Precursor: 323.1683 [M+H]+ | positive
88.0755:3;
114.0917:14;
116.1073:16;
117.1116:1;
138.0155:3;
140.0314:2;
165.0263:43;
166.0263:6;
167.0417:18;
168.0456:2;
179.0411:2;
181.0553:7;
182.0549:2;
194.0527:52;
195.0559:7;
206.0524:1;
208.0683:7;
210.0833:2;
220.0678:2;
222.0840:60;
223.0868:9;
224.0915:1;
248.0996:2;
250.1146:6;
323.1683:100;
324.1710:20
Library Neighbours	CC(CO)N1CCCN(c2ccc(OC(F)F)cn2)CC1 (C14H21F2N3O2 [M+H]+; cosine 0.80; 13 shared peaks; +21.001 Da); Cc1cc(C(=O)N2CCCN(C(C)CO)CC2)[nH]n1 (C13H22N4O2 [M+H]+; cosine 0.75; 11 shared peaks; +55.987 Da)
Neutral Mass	322.1605
Candidate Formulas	C16H20F2N4O (+1.6 ppm), C10H22N6O6 (+2.9 ppm), C10H23ClN8O2 (-6.9 ppm), C15H30O3S2 (-8.1 ppm), C15H28Cl2N2O (+9.8 ppm); 31 CHNOPSFCl formulas within 10 ppm
Formula	C16H20F2N4O
Fragments	222.0840 C11H10F2N3+; 194.0527 C9H6F2N3+; 165.0263 C8H3F2N2+
Smiles	CC(CO)N1CCCN(c2cnc3cc(F)c(F)cc3n2)CC1
Instrument	Bruker timsTOF Pro 2
Collision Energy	20/40/60 eV combined
Ccs	171.4
